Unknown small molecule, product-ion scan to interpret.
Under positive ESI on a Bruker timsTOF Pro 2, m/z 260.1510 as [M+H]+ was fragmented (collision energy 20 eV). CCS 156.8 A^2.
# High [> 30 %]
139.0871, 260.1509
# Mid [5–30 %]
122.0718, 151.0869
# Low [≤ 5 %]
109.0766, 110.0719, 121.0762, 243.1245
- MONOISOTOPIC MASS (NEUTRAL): 259.1433
- Can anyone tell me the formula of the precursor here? C13H18N5O+
- Key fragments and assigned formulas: 151.0869 C8H11N2O+; 139.0871 C7H11N2O+; 122.0718 C6H8N3+
- Ion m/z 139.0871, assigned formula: C7H11N2O+
- Neutral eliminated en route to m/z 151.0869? C5H7N3
- Which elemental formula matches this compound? C13H17N5O
- Sum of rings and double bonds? 8
- Substructure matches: imidazole, pyrimidine
- 2D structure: Cc1ccnc(NCC2CCOC2c2ncc[nH]2)n1
